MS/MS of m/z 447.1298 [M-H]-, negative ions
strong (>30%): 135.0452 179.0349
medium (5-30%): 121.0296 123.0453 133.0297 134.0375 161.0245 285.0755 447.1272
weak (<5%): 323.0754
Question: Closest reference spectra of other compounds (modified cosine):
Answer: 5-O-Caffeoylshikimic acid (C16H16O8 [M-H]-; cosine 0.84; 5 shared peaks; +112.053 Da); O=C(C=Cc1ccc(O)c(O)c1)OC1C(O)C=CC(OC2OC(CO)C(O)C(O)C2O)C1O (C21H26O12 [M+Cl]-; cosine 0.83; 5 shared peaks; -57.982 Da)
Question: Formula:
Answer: C22H24O10
Question: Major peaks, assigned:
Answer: 179.0349 C9H7O4-, 161.0245 C9H5O3-, 135.0452 C8H7O2-, 134.0375 C8H6O2-, 133.0297 C8H5O2-, 123.0453 C7H7O2-, 121.0296 C7H5O2-
Question: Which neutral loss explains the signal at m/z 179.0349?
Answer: C13H16O6
Question: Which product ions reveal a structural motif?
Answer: 179.0349 = caffeate
Question: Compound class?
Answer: Organooxygen compounds / Carbohydrates and carbohydrate conjugates
Question: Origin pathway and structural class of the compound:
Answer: Shikimates and Phenylpropanoids > Phenylpropanoids (C6-C3)
Question: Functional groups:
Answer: ester; phenol; alcohol; glycoside; benzene ring
Question: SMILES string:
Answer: O=C(C=Cc1ccc(O)c(O)c1)OCc1ccccc1OC1OC(CO)C(O)C(O)C1O
Question: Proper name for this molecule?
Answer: populoside
Question: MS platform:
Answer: Orbitrap ID-X
Question: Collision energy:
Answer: merged NCE 20/30/60
